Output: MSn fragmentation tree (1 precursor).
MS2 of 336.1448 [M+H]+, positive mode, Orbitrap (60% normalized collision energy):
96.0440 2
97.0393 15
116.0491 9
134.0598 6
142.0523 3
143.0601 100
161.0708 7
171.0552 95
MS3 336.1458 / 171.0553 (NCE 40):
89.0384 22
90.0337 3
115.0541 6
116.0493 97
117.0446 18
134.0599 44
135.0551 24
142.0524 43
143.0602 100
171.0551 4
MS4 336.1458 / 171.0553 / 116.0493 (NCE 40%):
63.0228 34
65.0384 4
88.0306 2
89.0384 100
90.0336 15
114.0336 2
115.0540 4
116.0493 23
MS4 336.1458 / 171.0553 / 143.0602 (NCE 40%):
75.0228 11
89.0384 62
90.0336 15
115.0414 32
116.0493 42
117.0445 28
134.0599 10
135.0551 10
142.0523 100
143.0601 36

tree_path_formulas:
C18H18N5O2+, minus C8H11N3O gives C10H7N2O+, minus C2HNO gives C8H6N+
C18H18N5O2+, minus C8H11N3O gives C10H7N2O+, minus CO gives C9H7N2+
formula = C18H17N5O2
smiles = O=C(c1cccc(-n2cccn2)c1)N1CCC(Oc2ncccn2)C1
